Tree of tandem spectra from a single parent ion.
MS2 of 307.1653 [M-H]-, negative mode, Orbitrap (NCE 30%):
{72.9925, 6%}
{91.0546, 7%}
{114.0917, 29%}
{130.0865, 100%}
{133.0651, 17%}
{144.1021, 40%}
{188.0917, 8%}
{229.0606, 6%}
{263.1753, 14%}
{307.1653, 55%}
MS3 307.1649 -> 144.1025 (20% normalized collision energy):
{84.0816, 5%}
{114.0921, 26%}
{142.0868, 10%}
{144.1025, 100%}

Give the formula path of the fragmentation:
C16H23N2O4- -(C9H9NO2)-> C7H14NO2-
Formula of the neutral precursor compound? C16H24N2O4
What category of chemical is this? Hybrid peptides
Which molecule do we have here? Bestatin
In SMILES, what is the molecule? C(=O)(O)C(CC(C)C)NC(=O)C(O)C(N)Cc1ccccc1
